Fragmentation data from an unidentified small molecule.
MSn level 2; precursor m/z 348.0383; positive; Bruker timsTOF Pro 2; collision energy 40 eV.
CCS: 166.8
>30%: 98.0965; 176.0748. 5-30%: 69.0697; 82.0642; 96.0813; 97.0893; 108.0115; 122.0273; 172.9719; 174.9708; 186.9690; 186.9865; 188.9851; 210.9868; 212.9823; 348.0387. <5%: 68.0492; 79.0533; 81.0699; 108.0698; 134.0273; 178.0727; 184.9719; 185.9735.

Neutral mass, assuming [M+H]+: 348.0383 - 1.0073 = 347.0310 Da.
Allowing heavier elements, C12H18BrN3O2S fits at +2.1 ppm (RDBE 5).
Peak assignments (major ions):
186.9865 C6H8BrN2+, loss of C6H11NO2S
176.0748 C7H14NO2S+, loss of C5H5BrN2
172.9719 C5H6BrN2+, loss of C7H13NO2S
122.0273 C3H8NO2S+, loss of C9H11BrN2
108.0115 C2H6NO2S+, loss of C10H13BrN2
98.0965 C6H12N+, loss of C6H7BrN2O2S
97.0893 C6H11N+, loss of C6H8BrN2O2S
96.0813 C6H10N+, loss of C6H9BrN2O2S
69.0697 C5H9+, loss of C7H10BrN3O2S
Fragmentation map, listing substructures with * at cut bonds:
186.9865 *CNc1cncc(Br)c1
176.0748 *CC1CCN(S(C)(=O)=O)CC1
172.9719 *Nc1cncc(Br)c1
98.0965 *CC1CCN(*)CC1
Assigned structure CS(=O)(=O)N1CCC(CNc2cncc(Br)c2)CC1; molecular formula C12H18BrN3O2S.
